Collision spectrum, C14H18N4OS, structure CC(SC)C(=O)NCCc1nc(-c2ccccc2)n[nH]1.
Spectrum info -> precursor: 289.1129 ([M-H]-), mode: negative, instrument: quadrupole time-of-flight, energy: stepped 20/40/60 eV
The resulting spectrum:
187.099 100 C10H11N4-
158.072 64 C9H8N3-
289.113 32 C14H17N4OS-
157.065 10
115.042 7
170.072 4 C10H8N3-
243.125 3 C13H15N4O-
